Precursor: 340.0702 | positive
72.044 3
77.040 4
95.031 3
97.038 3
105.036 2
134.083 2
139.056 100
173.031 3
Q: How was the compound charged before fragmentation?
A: [M+Na]+
Q: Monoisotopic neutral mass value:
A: 317.0812
Q: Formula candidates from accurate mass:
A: C12H17Cl2N5O (-0.1 ppm), C15H12FN3O4 (-0.6 ppm), C12H12N7O2P (+6.2 ppm), C9H19NO9S (+9.2 ppm); 62 CHNOPSFCl formulas within 10 ppm
Q: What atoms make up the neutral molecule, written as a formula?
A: C15H12FN3O4
Q: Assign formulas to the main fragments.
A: 139.056 C8H8FO+, 95.031 C6H4F+
Q: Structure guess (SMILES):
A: COc1ccc(COC(=O)c2ccc3n[nH]c(=O)n3c2)cc1F
Q: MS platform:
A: Bruker timsTOF Pro 2
Q: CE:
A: 20/40/60 eV combined
Q: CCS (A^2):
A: 171.0
